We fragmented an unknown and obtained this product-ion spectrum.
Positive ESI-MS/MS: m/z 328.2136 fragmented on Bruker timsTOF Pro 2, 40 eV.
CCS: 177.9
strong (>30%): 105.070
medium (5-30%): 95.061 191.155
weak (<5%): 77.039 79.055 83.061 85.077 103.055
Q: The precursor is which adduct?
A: [M+H]+
Q: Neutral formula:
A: C18H25N5O
Q: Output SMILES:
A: c1cccc(C)c1CN1CCN(C(=O)NCc2c[nH]nc2C)CC1
